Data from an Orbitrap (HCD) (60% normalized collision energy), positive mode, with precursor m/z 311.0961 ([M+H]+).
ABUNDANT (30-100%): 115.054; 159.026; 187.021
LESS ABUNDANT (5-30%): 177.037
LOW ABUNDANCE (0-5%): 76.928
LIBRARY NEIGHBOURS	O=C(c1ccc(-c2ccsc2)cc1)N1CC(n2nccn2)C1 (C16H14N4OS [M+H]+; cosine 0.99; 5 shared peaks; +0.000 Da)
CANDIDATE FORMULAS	C16H14N4OS (0.0 ppm), C14H16FN2O3P (+1.8 ppm), C8H18N6O3S2 (+2.1 ppm), C10H17Cl2FN6 (+4.0 ppm), C13H20F2O2S2 (+5.0 ppm); 30 CHNOPSFCl formulas within 5 ppm
FORMULA	C16H14N4OS
RDBE	12
GROUPS	amide, benzene ring, thiophene
SMILES	O=C(c1ccc(-c2cccs2)cc1)N1CC(n2ccnn2)C1
